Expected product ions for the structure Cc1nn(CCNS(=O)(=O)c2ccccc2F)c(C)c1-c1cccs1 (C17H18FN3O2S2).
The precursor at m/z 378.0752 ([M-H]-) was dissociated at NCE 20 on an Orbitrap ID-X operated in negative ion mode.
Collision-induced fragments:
42.0094:0.03
177.0483:0.52
358.0678:0.05 (C17H16N3O2S2-)
378.0740:1.00 (C17H17FN3O2S2-)
